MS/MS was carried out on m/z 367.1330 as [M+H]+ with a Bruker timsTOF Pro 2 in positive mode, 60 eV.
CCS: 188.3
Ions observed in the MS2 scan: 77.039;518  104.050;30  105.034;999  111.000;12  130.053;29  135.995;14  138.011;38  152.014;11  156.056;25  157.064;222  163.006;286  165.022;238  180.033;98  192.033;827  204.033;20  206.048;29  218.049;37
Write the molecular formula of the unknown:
C20H19ClN4O
Q: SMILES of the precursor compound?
O=C(NC1CCN(c2ncnc3cc(Cl)ccc23)CC1)c1ccccc1
Which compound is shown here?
N-[1-(7-chloroquinazolin-4-yl)piperidin-4-yl]benzamide
